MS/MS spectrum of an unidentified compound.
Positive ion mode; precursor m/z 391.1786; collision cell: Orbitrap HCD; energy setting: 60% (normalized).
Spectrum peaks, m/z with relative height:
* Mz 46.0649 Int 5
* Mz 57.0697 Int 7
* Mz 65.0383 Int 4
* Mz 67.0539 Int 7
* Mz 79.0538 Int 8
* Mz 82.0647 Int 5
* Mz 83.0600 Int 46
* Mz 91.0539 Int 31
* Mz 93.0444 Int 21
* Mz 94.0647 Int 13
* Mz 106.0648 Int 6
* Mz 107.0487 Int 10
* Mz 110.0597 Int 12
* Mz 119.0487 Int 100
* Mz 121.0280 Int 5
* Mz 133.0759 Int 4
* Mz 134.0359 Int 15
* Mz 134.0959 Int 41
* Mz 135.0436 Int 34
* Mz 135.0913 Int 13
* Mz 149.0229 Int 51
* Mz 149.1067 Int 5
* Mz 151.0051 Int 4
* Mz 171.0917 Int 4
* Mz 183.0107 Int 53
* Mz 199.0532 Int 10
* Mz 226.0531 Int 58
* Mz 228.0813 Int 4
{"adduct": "[M+H]+", "formula": "C19H26N4O3S", "smiles": "CCNS(=O)(=O)c1ccc(C)c(C(=O)N2CCCCC2c2ccnn2C)c1"}
